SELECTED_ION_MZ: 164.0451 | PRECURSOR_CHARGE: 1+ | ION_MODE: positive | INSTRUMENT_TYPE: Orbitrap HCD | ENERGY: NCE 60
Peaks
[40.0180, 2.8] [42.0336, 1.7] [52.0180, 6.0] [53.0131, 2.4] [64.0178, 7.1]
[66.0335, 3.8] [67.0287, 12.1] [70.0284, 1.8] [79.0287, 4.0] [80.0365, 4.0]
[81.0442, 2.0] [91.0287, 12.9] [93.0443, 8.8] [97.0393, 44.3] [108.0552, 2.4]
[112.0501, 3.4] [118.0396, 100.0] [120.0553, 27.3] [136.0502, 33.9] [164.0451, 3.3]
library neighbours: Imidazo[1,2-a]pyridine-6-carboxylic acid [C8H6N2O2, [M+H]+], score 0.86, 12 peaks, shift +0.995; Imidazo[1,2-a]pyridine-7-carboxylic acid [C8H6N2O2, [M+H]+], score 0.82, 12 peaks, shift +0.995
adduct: [M+H]+
neutral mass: 163.0382
formula: C7H5N3O2
smiles: O=C(O)c1cnc2nccn2c1
name: IMIDAZO[1,2-A]PYRIMIDINE-6-CARBOXYLIC ACID
